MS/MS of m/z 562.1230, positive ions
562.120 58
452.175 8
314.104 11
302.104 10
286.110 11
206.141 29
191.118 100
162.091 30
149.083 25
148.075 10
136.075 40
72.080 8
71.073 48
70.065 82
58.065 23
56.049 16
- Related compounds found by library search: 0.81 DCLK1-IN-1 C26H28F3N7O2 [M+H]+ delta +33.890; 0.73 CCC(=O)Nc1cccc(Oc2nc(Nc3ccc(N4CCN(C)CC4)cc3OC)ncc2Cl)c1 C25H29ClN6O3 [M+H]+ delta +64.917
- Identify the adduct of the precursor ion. [M+H]+
- Candidate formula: C23H28BrN7O3S
- Precursor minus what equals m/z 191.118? C12H14BrN5O2S
- What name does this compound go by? ALK inhibitor 1
- Identify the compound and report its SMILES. O(C)c1cc(N2CCN(C)CC2)ccc1Nc1ncc(Br)c(Nc2ccccc2S(=O)(=O)NC)n1
- Instrument: Orbitrap ID-X
- Which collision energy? NCE 20/45/60 merged
